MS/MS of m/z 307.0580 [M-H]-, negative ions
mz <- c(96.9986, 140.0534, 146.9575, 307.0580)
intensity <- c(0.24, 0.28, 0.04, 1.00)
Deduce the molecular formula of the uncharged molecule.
C14H16N2O2S2
Best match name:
N-[phenyl(propylamino)methylene]-2-thiophenesulfonamide
Putative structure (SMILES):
CCCN=C(NS(=O)(=O)c1cccs1)c1ccccc1
Instrument:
Orbitrap ID-X
CE:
NCE 20
